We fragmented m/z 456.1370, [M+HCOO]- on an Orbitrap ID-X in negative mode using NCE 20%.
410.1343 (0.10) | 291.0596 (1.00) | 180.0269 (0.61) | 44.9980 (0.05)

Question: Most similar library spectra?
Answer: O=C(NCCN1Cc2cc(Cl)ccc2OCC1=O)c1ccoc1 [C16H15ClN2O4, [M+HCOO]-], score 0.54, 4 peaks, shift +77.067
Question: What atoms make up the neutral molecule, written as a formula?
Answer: C22H19F2N3O3
Question: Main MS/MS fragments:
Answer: 291.0596 C14H9F2N2O3-; 180.0269 C9H4F2NO-
Question: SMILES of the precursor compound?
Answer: Cc1ccc(N2CC(C(=O)NCc3cc(-c4ccc(F)cc4F)on3)CC2=O)cc1
